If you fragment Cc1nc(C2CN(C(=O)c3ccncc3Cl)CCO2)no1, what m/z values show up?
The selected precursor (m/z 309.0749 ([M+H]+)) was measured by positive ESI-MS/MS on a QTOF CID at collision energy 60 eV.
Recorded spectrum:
76.018 (219), 78.034 (216), 84.044 (20), 84.984 (544), 85.052 (21), 111.995 (999), 113.003 (611), 114.011 (366), 127.019 (38), 139.990 (356)
